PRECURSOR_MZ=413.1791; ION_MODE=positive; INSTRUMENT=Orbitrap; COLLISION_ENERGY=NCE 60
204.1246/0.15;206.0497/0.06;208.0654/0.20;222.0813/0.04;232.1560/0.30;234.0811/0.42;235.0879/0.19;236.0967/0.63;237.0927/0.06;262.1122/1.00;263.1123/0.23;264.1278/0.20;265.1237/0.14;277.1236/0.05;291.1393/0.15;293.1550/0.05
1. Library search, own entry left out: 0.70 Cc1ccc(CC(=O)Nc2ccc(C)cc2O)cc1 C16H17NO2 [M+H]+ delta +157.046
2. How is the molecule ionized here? [M+H]+
3. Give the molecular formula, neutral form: C17H28N6O2S2
4. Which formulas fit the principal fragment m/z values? 264.1278 C12H18N5S+, 262.1122 C12H16N5S+, 236.0967 C10H14N5S+, 234.0811 C10H12N5S+, 208.0654 C8H10N5S+
5. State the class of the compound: Thioethers / Aryl thioethers
6. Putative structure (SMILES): CCCCS(=O)(=O)N1CCc2c(c(-c3nnc(SCC)n3CC)nn2C)C1
